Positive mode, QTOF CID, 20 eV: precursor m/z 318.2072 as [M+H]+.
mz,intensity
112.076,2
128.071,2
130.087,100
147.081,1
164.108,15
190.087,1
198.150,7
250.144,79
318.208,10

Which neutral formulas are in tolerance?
C19H27NO3 (+2.6 ppm), C13H28N5O2P (+5.9 ppm), C14H27F4NO2 (+6.7 ppm), C12H24FN7O2 (+7.5 ppm), C14H25F2N5O (-8.8 ppm); 12 CHNOPSFCl formulas within 10 ppm
Molecular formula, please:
C19H27NO3
Calc. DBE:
7
Which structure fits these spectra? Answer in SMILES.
CCC(OC1CCCC1)C(=O)N1CCOc2ccc(C)cc2C1
Library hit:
2-(cyclopentyloxy)-1-(7-methyl-2,3,4,5-tetrahydro-1,4-benzoxazepin-4-yl)butan-1-one
